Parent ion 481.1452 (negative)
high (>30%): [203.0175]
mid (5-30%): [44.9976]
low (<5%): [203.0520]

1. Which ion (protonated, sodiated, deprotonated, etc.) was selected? [M+HCOO]-
2. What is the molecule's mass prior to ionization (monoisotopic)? 436.1471
3. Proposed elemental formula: C19H19F3N6O3
4. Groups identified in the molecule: methoxy; urea; benzene ring; pyrrolidine; trifluoromethyl
5. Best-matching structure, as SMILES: COc1ccccc1NC(=O)N1CCC(COc2ccc3nnc(C(F)(F)F)n3n2)C1
6. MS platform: Orbitrap ID-X
7. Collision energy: 20% (normalized)
